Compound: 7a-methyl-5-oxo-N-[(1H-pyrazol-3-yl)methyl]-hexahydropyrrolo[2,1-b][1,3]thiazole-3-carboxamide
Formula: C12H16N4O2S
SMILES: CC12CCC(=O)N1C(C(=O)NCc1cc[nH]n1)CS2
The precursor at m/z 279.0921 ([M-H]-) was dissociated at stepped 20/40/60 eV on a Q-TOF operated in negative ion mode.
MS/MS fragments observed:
85.041 38
122.036 28
122.062 100
165.067 84
165.078 47
199.053 4
245.105 16
279.092 56
